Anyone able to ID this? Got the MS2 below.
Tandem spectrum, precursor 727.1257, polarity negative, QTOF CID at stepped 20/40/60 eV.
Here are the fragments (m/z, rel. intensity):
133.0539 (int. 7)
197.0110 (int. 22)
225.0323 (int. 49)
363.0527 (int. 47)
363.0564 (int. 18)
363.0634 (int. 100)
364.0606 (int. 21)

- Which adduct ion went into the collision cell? [2M-H]-
- Calculated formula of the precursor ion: C34H33Cl2N4O6S2-
- Molecular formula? C17H17ClN2O3S
- RDBE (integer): 10
- Please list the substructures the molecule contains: amide, sulfonamide, benzene ring, aryl chloride
- Annotation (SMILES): CC(=O)Nc1ccc(S(=O)(=O)N2CCC2c2ccc(Cl)cc2)cc1
